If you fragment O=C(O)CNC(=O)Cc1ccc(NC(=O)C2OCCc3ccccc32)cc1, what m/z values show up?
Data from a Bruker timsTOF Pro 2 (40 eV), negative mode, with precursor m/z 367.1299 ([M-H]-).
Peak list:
High: m/z 74.024 [C2H4NO2-]
Mid: m/z 104.050 [C7H6N-],132.046 [C8H6NO-],158.025 [C9H4NO2-],236.106 [C16H14NO-],292.100 [C18H14NO3-]
Low: m/z 266.117 [C17H16NO2-]
